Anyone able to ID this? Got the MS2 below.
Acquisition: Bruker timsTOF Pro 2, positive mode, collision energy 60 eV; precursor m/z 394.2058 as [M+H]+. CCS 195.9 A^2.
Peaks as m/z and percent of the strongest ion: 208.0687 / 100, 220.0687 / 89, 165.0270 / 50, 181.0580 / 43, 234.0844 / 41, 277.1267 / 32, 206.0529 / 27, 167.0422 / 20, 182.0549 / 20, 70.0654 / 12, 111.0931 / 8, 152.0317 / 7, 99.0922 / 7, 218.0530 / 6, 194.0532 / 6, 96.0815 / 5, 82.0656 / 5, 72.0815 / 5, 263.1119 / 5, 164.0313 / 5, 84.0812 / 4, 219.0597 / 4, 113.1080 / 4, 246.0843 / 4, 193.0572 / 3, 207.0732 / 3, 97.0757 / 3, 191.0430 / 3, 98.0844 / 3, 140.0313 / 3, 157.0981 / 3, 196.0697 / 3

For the [M+H]+ case the neutral comes to 394.2058 - 1.0073 = 393.1985 Da.
Considering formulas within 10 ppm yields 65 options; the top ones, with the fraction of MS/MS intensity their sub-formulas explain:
C20H29FN3O2P +1.0 ppm, 96%
C14H31N7O2S2 +1.2 ppm, 94%
C19H25F2N5O2 +2.3 ppm, 99%
C13H27N7O7 +3.4 ppm, 93%
Tie-break: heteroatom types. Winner C19H25F2N5O2 (+2.3 ppm, RDBE 9); runner-up C20H29FN3O2P needs more element kinds.
Assigned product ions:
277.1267 C14H15F2N4+, loss of C5H11NO2
234.0844 C12H10F2N3+, loss of C7H16N2O2
220.0687 C11H8F2N3+, loss of C8H18N2O2
208.0687 C10H8F2N3+, loss of C9H18N2O2
206.0529 C10H6F2N3+, loss of C9H20N2O2
167.0422 C8H5F2N2+, loss of C11H21N3O2
165.0270 C8H3F2N2+, loss of C11H23N3O2
111.0931 C6H11N2+, loss of C13H15F2N3O2
70.0654 C4H8N+, loss of C15H18F2N4O2
Verdict: CN1CCN(c2ncnc3cc(F)c(F)cc23)C(CNC(=O)OC(C)(C)C)C1 (formula C19H25F2N5O2).
